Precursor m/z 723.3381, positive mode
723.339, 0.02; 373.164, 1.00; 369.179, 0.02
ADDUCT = [2M+Na]+
NEUTRAL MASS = 350.1743
FORMULA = C20H22N4O2
PRECURSOR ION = C40H44N8NaO4+
INSTRUMENT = Bruker timsTOF Pro 2
COLLISION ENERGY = 20/40/60 eV combined
CCS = 268.1
